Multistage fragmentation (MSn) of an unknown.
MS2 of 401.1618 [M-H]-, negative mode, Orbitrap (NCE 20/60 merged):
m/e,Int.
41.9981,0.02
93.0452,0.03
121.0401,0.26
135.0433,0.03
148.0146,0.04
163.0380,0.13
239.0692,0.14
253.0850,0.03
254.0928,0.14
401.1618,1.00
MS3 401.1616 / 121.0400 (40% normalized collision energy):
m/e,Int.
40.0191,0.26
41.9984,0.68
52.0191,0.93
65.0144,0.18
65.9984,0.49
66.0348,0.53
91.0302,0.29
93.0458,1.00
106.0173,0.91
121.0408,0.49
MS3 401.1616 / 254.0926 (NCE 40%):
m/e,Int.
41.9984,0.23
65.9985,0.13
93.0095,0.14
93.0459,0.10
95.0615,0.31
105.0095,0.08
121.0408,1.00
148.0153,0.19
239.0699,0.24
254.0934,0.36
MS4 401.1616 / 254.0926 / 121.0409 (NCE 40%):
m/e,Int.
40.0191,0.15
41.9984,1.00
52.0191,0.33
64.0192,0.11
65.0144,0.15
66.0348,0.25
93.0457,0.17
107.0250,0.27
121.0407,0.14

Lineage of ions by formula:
C23H21N4O3-, minus C9H9NO gives C14H12N3O2-
1. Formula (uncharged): C23H22N4O3
2. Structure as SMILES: CC(NC(=O)c1cn(C)c2c(=O)n(Cc3ccccc3)c(=O)[nH]c12)c1ccccc1
